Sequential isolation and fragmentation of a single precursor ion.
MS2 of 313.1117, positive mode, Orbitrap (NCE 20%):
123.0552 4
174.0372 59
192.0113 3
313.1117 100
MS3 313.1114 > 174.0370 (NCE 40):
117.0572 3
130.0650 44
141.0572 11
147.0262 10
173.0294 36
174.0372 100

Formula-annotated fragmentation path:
C16H17N4OS+ -(C6H9N3O)-> C10H8NS+
ADDUCT: [M+H]+
FORMULA: C16H16N4OS
SMILES: Cc1cc(C(=O)NCc2cccnc2-c2ccsc2)n(C)n1
